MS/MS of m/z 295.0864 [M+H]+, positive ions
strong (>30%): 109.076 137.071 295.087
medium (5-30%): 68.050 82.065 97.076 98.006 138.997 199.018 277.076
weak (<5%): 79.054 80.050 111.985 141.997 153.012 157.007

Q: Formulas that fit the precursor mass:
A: C8H17ClF2N2O5 (-1.0 ppm), C12H14N4O3S (+1.6 ppm), C8H18F3N2O2PS (+4.3 ppm); 50 CHNOPSFCl formulas within 10 ppm
Q: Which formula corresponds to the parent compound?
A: C12H14N4O3S
Q: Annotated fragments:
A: 138.997 C5H3N2OS+, 137.071 C7H9N2O+, 109.076 C6H9N2+
Q: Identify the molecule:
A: 2-{[2-(3,5-dimethyl-1H-pyrazol-1-yl)acetamido]methyl}-1,3-thiazole-4-carboxylic acid
Q: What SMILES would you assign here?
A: c1(C(=O)O)csc(CNC(=O)Cn2nc(C)cc2C)n1
Q: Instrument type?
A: Bruker timsTOF Pro 2
Q: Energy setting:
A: 20/40/60 eV combined
Q: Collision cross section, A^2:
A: 158.6
